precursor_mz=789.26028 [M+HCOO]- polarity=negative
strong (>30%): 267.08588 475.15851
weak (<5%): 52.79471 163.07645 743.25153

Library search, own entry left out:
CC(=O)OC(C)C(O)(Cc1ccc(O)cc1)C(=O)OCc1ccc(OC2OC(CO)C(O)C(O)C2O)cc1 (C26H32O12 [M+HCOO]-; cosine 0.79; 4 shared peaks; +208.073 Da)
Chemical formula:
C37H44O16
Q: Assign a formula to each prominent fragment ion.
743.25153 C37H43O16-; 475.15851 C24H27O10-; 267.08588 C13H15O6-
Observed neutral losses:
CH2O2 (formic acid from the adduct) to 743.25153
Which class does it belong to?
Carbohydrates and carbohydrate conjugates
Present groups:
ester, phenol, alcohol, glycoside, benzene ring
Any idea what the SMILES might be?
CC(=O)OC(C)C(O)(Cc1ccc(O)cc1)C(=O)OC(C)C(O)(Cc1ccc(O)cc1)C(=O)OCc1ccc(OC2OC(CO)C(O)C(O)C2O)cc1
MS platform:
Orbitrap ID-X
Energy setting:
NCE 15%
